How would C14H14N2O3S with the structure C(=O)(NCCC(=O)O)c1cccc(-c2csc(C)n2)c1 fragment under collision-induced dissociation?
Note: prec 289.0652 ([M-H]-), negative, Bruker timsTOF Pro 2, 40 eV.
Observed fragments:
+++ above 30% of base peak	176.0172; 217.0438
++ 5-30%	158.0045
+ below 5%	204.0531
Ion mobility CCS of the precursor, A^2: 175.2
